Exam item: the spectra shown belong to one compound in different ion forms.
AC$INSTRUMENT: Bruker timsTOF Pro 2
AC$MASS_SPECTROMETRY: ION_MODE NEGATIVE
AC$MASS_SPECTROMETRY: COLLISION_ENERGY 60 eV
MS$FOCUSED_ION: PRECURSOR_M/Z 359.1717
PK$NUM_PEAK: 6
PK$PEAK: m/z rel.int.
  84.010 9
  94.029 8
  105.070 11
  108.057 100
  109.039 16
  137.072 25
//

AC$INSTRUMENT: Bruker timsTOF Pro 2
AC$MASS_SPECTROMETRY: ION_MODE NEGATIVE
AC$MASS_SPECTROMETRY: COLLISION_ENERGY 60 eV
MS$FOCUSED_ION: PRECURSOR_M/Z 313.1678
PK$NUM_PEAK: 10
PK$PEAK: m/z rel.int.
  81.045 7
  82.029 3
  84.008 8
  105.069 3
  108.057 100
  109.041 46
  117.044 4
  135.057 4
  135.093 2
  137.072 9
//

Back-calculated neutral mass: 314.1735 from 359.1717 as [M+HCOO]-; 314.1751 from 313.1678 as [M-H]-.
Question: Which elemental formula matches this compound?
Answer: C17H22N4O2
Question: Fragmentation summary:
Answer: from the [M+HCOO]- precursor, 108.057 C5H6N3-, 105.070 C8H9-, 94.029 C5H4NO-, 84.010 C3H2NO2-
Question: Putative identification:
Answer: 2-(4-cyclopropyl-1H-1,2,3-triazol-1-yl)-N-[1-hydroxy-3-(2-methylphenyl)propan-2-yl]acetamide
Question: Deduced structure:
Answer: Cc1ccccc1CC(CO)NC(=O)Cn1cc(C2CC2)nn1
